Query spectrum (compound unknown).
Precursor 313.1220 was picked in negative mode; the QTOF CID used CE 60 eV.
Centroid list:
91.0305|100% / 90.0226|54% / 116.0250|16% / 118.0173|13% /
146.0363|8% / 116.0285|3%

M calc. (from [M-H]-): 313.1220 + 1.0073 = 314.1293 Da
Mass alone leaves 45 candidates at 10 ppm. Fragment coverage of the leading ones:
C15H15FN6O +0.4 ppm, 100%
C17H19ClN4 -1.7 ppm, 100%
C16H23ClO4 +2.5 ppm, 100%
C15H23O5P +3.1 ppm, 100%
C15H18N6S -6.7 ppm, 100%
Candidates C15H15FN6O and C17H19ClN4 share identical fragment coverage; final call C15H15FN6O (+0.4 ppm, RDBE 11).
Diagnostic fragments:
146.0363 C7H4N3O-, loss of C8H10FN3
116.0250 C6H2N3-, loss of C9H12FN3O
91.0305 C5H3N2-, loss of C10H11FN4O
Pieces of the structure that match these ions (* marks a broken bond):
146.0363 *CNC(=O)c1c[nH]c(C#N)c1
91.0305 *c1c[nH]c(C#N)c1
Everything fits 5-cyano-N-{[(2S,4S)-4-fluoro-1-(pyridazin-3-yl)pyrrolidin-2-yl]methyl}-1H-pyrrole-3-carboxamide, C15H15FN6O, SMILES N#Cc1cc(C(=O)NCC2CC(F)CN2c2cccnn2)c[nH]1.
